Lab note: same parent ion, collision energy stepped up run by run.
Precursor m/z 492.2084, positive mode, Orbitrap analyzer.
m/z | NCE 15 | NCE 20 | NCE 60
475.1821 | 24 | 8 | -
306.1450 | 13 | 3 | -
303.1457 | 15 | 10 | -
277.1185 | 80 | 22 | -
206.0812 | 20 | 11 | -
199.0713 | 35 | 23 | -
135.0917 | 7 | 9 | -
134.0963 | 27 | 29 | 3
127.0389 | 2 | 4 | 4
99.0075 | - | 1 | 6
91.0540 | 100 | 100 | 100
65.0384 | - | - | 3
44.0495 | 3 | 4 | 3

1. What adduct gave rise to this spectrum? [M+H]+
2. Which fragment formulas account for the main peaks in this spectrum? 475.1821 C22H27N4O8+, 306.1450 C15H20N3O4+, 303.1457 C15H19N4O3+, 277.1185 C14H17N2O4+, 206.0812 C11H12NO3+, 199.0713 C8H11N2O4+, 134.0963 C9H12N+, 91.0540 C7H7+
3. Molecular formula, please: C22H29N5O8
4. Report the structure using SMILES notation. CCOC(=O)C=CC(=O)N(CC(N)=O)NC(=O)C(C)NC(=O)C(C)NC(=O)OCc1ccccc1
